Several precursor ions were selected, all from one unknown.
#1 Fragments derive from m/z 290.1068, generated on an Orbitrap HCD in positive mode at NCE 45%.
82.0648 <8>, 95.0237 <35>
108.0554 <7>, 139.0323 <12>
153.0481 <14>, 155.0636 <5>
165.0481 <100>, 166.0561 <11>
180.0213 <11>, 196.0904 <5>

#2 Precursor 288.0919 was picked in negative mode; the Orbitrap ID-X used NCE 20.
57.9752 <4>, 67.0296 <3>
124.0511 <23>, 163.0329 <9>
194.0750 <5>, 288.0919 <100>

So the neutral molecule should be 289.0995 from 290.1068 as [M+H]+, 289.0992 from 288.0919 as [M-H]-.
Q: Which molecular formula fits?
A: C13H15N5OS
Q: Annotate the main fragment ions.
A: from the [M+H]+ precursor, 166.0561 C8H10N2S+, 165.0481 C8H9N2S+, 153.0481 C7H9N2S+, 139.0323 C6H7N2S+, 95.0237 C4H3N2O+
Q: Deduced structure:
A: N(C)(Cc1c(C)nc2sc(C)cn12)C(=O)c1cn[nH]c1
